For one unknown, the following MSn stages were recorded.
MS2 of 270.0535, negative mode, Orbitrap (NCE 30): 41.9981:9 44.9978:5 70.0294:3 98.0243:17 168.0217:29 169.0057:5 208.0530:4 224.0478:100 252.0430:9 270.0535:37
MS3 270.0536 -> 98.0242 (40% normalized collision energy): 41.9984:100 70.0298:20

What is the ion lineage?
C12H13ClNO4- -(C8H9ClO2)-> C4H4NO2-
Ionized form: [M-H]-
Formula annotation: C12H14ClNO4
Structure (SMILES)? Cc1ccc(C(=O)NCC(C)(O)C(=O)O)cc1Cl
Proposed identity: 3-[(3-chloro-4-methylphenyl)formamido]-2-hydroxy-2-methylpropanoic acid
